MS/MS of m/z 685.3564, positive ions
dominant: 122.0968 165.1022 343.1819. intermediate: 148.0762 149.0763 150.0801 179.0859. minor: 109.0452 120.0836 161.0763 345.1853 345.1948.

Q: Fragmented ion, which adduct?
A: [2M+H]+
Q: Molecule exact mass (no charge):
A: 342.1744
Q: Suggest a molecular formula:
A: C20H23FN2O2
Q: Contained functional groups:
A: amide, aniline nitrogen, benzene ring, aryl fluoride
Q: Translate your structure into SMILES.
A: CN(C)c1cccc(C(=O)NC2(c3cccc(F)c3)CCOCC2)c1
Q: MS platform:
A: Bruker timsTOF Pro 2
Q: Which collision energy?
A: 60 eV
Q: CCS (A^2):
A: 254.9
